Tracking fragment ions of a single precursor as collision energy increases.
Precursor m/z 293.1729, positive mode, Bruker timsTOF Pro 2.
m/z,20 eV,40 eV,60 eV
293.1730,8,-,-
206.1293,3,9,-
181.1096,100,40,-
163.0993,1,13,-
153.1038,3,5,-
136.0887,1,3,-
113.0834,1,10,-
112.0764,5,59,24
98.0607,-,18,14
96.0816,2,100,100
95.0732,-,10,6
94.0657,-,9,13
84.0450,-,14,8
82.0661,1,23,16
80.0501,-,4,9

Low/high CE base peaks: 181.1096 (C8H13N4O+) / 96.0816 (C6H10N+).
{"adduct": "[M+H]+", "formula": "C13H20N6O2", "smiles": "CCCc1nc(CN2CCC(O)(Cn3ccnn3)C2)no1"}
